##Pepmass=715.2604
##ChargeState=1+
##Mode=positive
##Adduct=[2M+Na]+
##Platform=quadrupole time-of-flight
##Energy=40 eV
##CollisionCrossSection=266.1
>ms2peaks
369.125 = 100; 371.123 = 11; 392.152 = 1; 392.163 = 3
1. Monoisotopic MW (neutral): 346.1351
2. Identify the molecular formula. C18H22N2O3S
3. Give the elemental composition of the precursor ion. C36H44N4NaO6S2+
